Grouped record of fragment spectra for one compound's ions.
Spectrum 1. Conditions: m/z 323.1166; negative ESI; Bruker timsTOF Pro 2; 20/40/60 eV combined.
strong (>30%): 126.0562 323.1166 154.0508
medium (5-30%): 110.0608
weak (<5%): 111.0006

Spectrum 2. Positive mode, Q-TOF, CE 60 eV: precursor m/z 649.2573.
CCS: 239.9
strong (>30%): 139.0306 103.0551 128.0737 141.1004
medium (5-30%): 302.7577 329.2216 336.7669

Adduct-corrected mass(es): 324.1239 from 323.1166 as [M-H]-; 324.1250 from 649.2573 as [2M+H]+.
Formula	C16H21ClN2O3
Fragments	from the [M-H]- precursor, 154.0508 C7H8NO3-, 126.0562 C6H8NO2-, 111.0006 C6H4Cl-, 110.0608 C6H8NO-
Smiles	CC(c1ccc(Cl)cc1)N(C)C(=O)CN1CCCC1C(=O)O
